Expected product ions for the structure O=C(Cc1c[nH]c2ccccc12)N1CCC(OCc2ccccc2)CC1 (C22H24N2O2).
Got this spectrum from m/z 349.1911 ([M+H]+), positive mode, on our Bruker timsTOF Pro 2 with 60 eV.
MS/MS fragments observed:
TALL	91.0547; 130.0655
MEDIUM	103.0546; 204.0823; 205.0888; 220.1124
SHORT	77.0394; 84.0813; 115.0548; 128.0500; 142.0656; 178.0786; 202.0782; 206.0962; 218.0968; 219.1043
